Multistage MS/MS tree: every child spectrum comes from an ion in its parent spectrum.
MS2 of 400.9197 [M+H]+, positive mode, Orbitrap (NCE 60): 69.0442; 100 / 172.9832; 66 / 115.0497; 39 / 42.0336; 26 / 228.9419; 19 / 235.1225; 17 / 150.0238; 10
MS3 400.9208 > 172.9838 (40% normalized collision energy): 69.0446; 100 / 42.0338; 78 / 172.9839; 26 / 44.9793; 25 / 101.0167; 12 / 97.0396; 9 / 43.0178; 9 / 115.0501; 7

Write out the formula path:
C12H10BrN4OS3+ -(C7H5BrN2S)-> C5H5N2OS2+
- Neutral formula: C12H9BrN4OS3
- Molecular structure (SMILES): n1nc(SCC(=O)Nc2nc3ccc(Br)cc3s2)sc1C
- What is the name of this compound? N-(6-bromo-1,3-benzothiazol-2-yl)-2-[(5-methyl-1,3,4-thiadiazol-2-yl)sulfanyl]acetamide
